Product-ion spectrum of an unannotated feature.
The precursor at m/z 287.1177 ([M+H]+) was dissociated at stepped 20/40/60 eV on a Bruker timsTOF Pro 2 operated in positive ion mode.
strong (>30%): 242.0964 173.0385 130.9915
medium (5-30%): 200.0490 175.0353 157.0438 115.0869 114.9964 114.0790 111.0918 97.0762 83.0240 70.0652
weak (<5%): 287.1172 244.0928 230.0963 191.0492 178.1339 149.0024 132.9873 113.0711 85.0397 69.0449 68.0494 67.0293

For [M+H]+ the neutral molecule weighs 287.1177 - 1.0073 = 286.1104.
Exam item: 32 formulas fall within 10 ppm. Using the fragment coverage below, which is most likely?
C11H15F5N2O -0.1 ppm, 91%
C19H14N2O -0.7 ppm, 64%
C9H12F2N8O +0.7 ppm, 64%
C11H18N4O3S +1.6 ppm, 96%
C10H20ClFN2O4 +3.0 ppm, 83%
m/z 114.9964 is explained by C11H18N4O3S as C3H3N2OS+; no subformula of C11H15F5N2O matches it.
Top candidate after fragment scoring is C11H18N4O3S at +1.6 ppm with RDBE 5.
Subformula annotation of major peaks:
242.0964 C10H16N3O2S+, loss of formamide (or NH3 + CO) (CH3NO)
173.0385 C6H9N2O2S+, loss of C5H10N2O
157.0438 C6H9N2OS+, loss of C5H10N2O2
130.9915 C3H3N2O2S+, loss of C8H16N2O
97.0762 C5H9N2+, loss of C6H10N2O3S
83.0240 C3H3N2O+, loss of C8H16N2O2S
70.0652 C4H8N+, loss of C7H11N3O3S
So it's CC(C)n1cc(S(=O)(=O)N(CC(N)=O)C2CC2)cn1, which fits C11H18N4O3S.
